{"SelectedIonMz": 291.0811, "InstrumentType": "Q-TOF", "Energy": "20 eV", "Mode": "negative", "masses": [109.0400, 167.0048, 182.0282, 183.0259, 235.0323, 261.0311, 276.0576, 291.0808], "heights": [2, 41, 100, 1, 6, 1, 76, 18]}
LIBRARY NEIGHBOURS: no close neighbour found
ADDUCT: [M-H]-
CANDIDATE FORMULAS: C14H16N2O3S (+0.7 ppm), C8H17N6O2PS (+4.3 ppm), C12H13FN6S (-7.8 ppm), C12H15F3N2OS (+9.1 ppm), C7H16F3N4O3P (-9.7 ppm); 48 CHNOPSFCl formulas within 10 ppm
FORMULA: C14H16N2O3S
PRECURSOR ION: C14H15N2O3S-
FRAGMENTS: 276.0576 C13H12N2O3S-; 182.0282 C8H8NO2S-; 167.0048 C7H5NO2S-
SMILES: Cc1noc(C)c1CNC(=O)c1ccc(S(C)=O)cc1
